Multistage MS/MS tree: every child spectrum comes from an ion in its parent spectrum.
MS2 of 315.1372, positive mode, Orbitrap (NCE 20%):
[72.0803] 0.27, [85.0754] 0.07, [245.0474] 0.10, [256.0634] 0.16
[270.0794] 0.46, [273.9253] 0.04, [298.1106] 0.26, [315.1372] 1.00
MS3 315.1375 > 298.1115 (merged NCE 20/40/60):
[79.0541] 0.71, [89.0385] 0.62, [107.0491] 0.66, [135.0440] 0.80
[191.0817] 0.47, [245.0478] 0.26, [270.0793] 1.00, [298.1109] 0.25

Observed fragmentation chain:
C14H23N2O4S+ -(H3N)-> C14H20NO4S+
{"adduct": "[M+H]+", "formula": "C14H22N2O4S", "smiles": "NCCC(C)NS(=O)(=O)c1cccc(CC(=O)OCC)c1"}
